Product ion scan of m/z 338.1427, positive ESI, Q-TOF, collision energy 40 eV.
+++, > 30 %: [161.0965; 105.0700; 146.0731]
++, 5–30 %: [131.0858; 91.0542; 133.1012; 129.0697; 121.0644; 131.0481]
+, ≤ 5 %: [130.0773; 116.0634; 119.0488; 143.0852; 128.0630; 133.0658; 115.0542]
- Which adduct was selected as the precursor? [M+H]+
- Top-ranked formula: C17H23NO4S
- Proposed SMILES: C1CC1(C(=O)NCC1CCS(=O)(=O)C1)c1ccc(C)c(OC)c1
